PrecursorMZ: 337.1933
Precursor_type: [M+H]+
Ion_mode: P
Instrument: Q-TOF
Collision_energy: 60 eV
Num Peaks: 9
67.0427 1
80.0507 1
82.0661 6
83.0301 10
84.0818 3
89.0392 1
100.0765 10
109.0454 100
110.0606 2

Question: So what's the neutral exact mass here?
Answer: 336.1849
Question: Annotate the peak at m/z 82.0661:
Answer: C5H8N+
Question: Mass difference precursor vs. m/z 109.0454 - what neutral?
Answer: C11H20N2O3
Question: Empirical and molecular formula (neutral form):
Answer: C18H25FN2O3
Question: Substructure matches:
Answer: amide; alcohol; secondary amine; benzene ring; piperidine; aryl fluoride
Question: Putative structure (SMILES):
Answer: O=C(N1CCC(OCc2ccc(F)cc2)CC1)C1(O)CCCNC1
